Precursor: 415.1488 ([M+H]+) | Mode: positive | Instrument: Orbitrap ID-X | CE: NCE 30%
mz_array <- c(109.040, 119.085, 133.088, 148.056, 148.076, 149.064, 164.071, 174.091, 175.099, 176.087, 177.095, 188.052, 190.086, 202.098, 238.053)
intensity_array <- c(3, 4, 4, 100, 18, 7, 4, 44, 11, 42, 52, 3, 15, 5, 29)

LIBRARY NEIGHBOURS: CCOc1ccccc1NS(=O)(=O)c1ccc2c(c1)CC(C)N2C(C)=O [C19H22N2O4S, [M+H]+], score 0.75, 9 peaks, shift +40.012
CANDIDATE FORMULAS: C15H23N6O6P (-0.4 ppm), C22H23FN2O3S (+0.4 ppm), C30H19FO (-1.1 ppm), C10H23F4N6O5P (+2.8 ppm), C19H21F3N2O5 (+3.1 ppm); 93 CHNOPSFCl formulas within 5 ppm
FORMULA: C22H23FN2O3S
FRAGMENTS: 238.053 C11H12NO3S+; 176.087 C11H11FN+; 175.099 C11H13NO+; 174.091 C11H12NO+; 148.076 C9H10NO+; 148.056 C9H7FN+; 133.088 C9H11N+; 119.085 C9H11+
GROUPS: amide; aniline nitrogen; sulfonamide; benzene ring; aryl fluoride
SMILES: CC(=O)N1c2ccc(S(=O)(=O)N3CC4(CCC4)c4c(F)cccc43)cc2CC1C
